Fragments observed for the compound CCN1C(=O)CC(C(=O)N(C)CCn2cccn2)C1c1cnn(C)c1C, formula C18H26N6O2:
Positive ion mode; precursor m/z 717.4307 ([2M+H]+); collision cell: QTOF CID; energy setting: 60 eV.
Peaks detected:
m/z 126.106 3; 135.092 5 = C8H11N2+; 138.055 17 = C7H8NO2+; 161.071 5 = C9H9N2O+; 163.088 6 = C9H11N2O+; 195.113 14 = C10H15N2O2+; 206.130 44 = C11H16N3O+; 234.124 100 = C12H16N3O2+; 291.183 4 = C15H23N4O2+; 291.192 2.
CCS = 272.0
